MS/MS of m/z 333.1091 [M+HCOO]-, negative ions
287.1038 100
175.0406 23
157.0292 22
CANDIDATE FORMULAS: C15H16N2O4 (-0.4 ppm), C7H18ClFN6O3 (-1.4 ppm), C18H15F3 (-5.9 ppm); 37 CHNOPSFCl formulas within 10 ppm
FORMULA: C15H16N2O4
PRECURSOR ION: C16H17N2O6-
NEUTRAL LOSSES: CH2O2 (formic acid from the adduct) to 287.1038
NAME: 4-[2-(1-benzofuran-3-yl)acetyl]morpholine-3-carboxamide
SMILES: NC(=O)C1COCCN1C(=O)Cc1coc2ccccc12
INSTRUMENT: Bruker timsTOF Pro 2
COLLISION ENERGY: 20 eV
CCS: 172.9
